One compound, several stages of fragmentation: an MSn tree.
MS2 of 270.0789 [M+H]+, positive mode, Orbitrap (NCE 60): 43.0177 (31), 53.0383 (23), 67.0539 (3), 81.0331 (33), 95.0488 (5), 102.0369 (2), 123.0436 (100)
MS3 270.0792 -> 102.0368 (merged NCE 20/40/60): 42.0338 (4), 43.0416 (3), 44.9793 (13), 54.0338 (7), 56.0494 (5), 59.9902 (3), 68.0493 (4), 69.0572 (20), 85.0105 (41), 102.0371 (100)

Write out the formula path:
C12H16NO4S+ -(C8H8O4)-> C4H8NS+
Best-fit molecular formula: C12H15NO4S
In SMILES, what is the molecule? Cc1cc(C(=O)NC2(C(=O)O)CCSC2)c(C)o1
